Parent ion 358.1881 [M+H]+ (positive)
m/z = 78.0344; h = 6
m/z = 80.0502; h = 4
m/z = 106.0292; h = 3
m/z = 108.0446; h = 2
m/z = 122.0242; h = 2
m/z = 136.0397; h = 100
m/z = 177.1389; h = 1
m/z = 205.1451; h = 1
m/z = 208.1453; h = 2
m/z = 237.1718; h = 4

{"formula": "C18H23N5O3", "fragments": "136.0397 C7H6NO2+; 80.0502 C5H6N+; 78.0344 C5H4N+", "name": "3-[(3R,4R)-3-cyclopropyl-4-[3-(methoxymethyl)-1H-1,2,4-triazol-5-yl]pyrrolidine-1-carbonyl]-2-methoxypyridine", "smiles": "COCc1n[nH]c(C2CN(C(=O)c3cccnc3OC)CC2C2CC2)n1", "instrument": "Bruker timsTOF Pro 2", "collision_energy": "40 eV", "ccs": "183.8"}
